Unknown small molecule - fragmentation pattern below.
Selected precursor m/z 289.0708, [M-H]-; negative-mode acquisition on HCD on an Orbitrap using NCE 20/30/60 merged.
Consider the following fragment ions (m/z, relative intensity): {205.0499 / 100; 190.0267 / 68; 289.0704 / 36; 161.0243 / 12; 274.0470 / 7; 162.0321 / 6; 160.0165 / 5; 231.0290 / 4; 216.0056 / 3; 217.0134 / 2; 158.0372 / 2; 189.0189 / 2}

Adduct [M-H]- -> M = 289.0708 + 1.0073 = 290.0781 Da
The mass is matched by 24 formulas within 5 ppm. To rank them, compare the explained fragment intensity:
C9H15N4O5P +0.2 ppm, 100%
C7H17F2N4O2PS +1.0 ppm, 100%
C8H11FN6O5 +2.0 ppm, 100%
C13H16F2O3S -2.6 ppm, 100%
C15H14O6 -3.3 ppm, 100%
Result: C15H14O6 (-3.3 ppm, RDBE 9). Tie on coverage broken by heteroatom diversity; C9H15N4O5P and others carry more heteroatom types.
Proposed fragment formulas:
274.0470 C14H10O6-, loss of a methyl radical (CH3)
205.0499 C11H9O4-, loss of C4H4O2
190.0267 C10H6O4-, loss of C5H7O2
162.0321 C9H6O3-, loss of C6H7O3
161.0243 C9H5O3-, loss of C6H8O3
Substructures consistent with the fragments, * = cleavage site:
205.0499 *Oc1cc2cc(O)cc(OC)c2c(O)c1*
What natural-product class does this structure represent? Polyketides > Naphthalenes > Naphthalenes and derivatives
Most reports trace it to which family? Trichocomaceae
Everything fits O8-Demethylfonsecin B, C15H14O6, SMILES COc1cc(O)cc2cc3c(c(O)c12)C(=O)CC(C)(O)O3.
